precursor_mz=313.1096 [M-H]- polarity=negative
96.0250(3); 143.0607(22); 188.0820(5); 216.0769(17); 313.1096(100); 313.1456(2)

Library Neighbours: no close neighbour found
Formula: C16H15FN4O2
Fragments: 216.0769 C11H10N3O2-; 188.0820 C10H10N3O-; 143.0607 C9H7N2-; 96.0250 C5H3FN-
Smiles: O=C(NCc1cncc(N2CCCC2=O)c1)c1cncc(F)c1
Instrument: Orbitrap ID-X
Collision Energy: NCE 20%
